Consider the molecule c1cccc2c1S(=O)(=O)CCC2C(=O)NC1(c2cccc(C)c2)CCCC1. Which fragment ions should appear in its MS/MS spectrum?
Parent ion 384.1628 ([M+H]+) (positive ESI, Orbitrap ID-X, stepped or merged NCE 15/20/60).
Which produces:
tall | 105.0696 159.1167 209.0268 226.0533
medium | 67.0540 116.0618 117.0696 135.0260 151.0210 181.0318
short | 91.0541 163.0210
